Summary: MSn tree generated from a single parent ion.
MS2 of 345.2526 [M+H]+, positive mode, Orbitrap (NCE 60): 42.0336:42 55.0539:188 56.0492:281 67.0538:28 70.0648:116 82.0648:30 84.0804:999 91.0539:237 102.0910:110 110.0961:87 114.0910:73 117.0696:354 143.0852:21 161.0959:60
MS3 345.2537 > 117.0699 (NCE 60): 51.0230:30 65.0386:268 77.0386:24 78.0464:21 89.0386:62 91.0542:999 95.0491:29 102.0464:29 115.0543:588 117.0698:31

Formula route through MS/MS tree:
C21H33N2O2+ -(C12H24N2O2)-> C9H9+
Q: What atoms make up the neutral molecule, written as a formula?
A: C21H32N2O2
Q: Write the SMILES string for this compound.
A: COC1CCN(C2CCN(C(=O)CCCCc3ccccc3)CC2)C1
Q: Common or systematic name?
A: 1-[4-(3-methoxypyrrolidin-1-yl)piperidin-1-yl]-5-phenylpentan-1-one
